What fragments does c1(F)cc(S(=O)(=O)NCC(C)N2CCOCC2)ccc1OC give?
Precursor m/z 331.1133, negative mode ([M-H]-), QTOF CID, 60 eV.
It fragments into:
110.017 999
126.013 690
125.040 221
173.979 196
111.025 122
189.001 116
64.971 59
91.018 55
Collision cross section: 178.6
